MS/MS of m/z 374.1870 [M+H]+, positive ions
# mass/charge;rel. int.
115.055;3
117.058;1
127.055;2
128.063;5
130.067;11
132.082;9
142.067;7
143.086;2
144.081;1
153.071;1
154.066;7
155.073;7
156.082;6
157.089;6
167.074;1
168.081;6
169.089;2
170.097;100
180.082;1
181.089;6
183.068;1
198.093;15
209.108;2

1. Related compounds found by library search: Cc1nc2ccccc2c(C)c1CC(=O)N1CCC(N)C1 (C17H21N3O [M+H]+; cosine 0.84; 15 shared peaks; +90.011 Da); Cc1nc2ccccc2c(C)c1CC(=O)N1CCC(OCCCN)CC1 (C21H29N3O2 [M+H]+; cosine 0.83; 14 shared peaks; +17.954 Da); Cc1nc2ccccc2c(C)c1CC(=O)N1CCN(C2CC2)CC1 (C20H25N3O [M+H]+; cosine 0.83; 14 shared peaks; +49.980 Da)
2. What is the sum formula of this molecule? C23H23N3O2
3. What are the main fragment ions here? 198.093 C13H12NO+; 170.097 C12H12N+; 130.067 C9H8N+
4. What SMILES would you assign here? Cc1nc2ccccc2c(C)c1CC(=O)N1Cc2ccccc2CC1C(N)=O
5. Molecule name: 2-[2-(2,4-dimethylquinolin-3-yl)acetyl]-1,2,3,4-tetrahydroisoquinoline-3-carboxamide
6. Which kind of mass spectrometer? Bruker timsTOF Pro 2
7. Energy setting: 60 eV
8. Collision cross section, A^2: 192.1
